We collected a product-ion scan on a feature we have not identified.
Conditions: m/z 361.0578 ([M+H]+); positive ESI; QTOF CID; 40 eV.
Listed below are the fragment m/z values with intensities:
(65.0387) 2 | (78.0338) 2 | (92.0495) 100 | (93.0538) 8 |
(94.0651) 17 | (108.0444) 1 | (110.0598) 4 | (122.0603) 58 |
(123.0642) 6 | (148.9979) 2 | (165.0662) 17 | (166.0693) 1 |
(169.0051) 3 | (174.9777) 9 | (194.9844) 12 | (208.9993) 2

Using [M+H]+, the arithmetic 361.0578 - 1.0073 gives 360.0505 Da for M.
Formula: C13H11F3N4O3S, +0.4 ppm, RDBE 9 (one of 156 candidates at 10 ppm).
Explained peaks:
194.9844 C5H2F3N2OS+, loss of C8H10N2O2
174.9777 C5HF2N2OS+, loss of C8H11FN2O2
165.0662 C8H9N2O2+, loss of C5H3F3N2OS
122.0603 C7H8NO+, loss of C6H4F3N3O2S
110.0598 C6H8NO+, loss of C7H4F3N3O2S
94.0651 C6H8N+, loss of C7H4F3N3O3S
92.0495 C6H6N+, loss of C7H6F3N3O3S
Bond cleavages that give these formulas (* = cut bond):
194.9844 *C(=O)Nc1nc(C(F)(F)F)cs1
165.0662 *C(=O)NCc1cccnc1OC
122.0603 *Cc1cccnc1OC
110.0598 *c1cccnc1OC
Identified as COc1ncccc1CNC(=O)C(=O)Nc1nc(C(F)(F)F)cs1 (molecular formula C13H11F3N4O3S).
